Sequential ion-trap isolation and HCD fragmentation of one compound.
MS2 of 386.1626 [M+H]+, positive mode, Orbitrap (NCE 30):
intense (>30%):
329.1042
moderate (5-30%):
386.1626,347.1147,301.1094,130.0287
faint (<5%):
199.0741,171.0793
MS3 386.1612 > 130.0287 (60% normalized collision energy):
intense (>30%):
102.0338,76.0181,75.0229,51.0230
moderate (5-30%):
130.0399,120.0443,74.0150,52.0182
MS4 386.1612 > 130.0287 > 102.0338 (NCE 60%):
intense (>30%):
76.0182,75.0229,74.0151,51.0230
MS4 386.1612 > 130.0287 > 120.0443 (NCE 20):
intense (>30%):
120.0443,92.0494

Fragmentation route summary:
C22H20N5O2+ -(C14H16N4O)-> C8H4NO+ -(CO)-> C7H4N+
1. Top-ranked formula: C22H19N5O2
2. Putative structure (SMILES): c1(C(=O)c2cccc(C#N)c2)cnn(-c2cc(C(=O)NC3CC3)ccc2C)c1N
3. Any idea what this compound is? Acumapimod
